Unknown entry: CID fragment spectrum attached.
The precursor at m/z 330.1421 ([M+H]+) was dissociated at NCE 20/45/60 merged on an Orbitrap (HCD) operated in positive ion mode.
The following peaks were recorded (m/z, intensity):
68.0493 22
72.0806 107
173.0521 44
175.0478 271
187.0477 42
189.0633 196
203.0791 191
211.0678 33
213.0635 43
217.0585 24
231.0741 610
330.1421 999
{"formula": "C15H18F3N3O2", "groups": "amide, aniline nitrogen, pyridine, morpholine, pyrrolidine, trifluoromethyl", "smiles": "O=C(C1CN(c2cccc(C(F)(F)F)n2)CCO1)N1CCCC1"}
